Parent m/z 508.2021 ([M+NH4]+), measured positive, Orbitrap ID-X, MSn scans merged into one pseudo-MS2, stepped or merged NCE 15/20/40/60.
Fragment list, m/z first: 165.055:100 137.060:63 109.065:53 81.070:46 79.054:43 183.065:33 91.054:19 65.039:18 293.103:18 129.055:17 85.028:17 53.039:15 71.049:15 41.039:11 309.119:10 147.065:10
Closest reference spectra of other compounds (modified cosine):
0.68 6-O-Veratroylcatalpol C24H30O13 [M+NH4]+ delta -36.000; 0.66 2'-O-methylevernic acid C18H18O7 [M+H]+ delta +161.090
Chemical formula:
C21H30O13
Precursor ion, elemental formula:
C21H34NO13+
